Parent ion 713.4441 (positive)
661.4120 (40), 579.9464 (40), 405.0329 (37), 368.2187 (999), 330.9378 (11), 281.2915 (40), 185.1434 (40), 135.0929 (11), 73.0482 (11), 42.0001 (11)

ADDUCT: [2M+Na]+
FORMULA: C17H27N7O
SMILES: CN(C)c1ncc(CNC2CCCCC2Cc2n[nH]c(=O)n2C)cn1
INSTRUMENT: Bruker timsTOF Pro 2
COLLISION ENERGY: 40 eV
CCS: 264.7
